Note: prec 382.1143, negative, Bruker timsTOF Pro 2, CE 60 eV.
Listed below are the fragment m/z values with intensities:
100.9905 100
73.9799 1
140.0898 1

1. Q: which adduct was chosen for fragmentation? [M+HCOO]-
2. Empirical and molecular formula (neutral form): C14H19ClF3N3O
3. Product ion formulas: 100.9905 C3H2ClN2-
4. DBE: 5
5. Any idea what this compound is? 3-(4-chloro-1H-pyrazol-1-yl)-N-[(1S,2S)-2-(2,2,2-trifluoroethyl)cyclohexyl]propanamide
6. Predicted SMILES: O=C(CCn1cc(Cl)cn1)NC1CCCCC1CC(F)(F)F
